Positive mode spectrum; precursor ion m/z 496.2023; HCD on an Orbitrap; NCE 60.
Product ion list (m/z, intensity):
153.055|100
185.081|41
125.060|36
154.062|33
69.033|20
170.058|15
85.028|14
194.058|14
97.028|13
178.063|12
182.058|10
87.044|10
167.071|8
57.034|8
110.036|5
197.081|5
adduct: [M+NH4]+
neutral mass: 478.1686
fragments: 194.058 C10H10O4+, 185.081 C9H13O4+, 170.058 C8H10O4+, 154.062 C8H10O3+, 153.055 C8H9O3+, 125.060 C7H9O2+, 85.028 C4H5O2+, 69.033 C4H5O+
formula: C20H30O13
rdbe: 6
class: Carbohydrates and carbohydrate conjugates
groups: alcohol, methoxy, glycoside, benzene ring
smiles: COc1cc(OC2OC(COC3OCC(O)C(O)C3O)C(O)C(O)C2O)cc(OC)c1OC
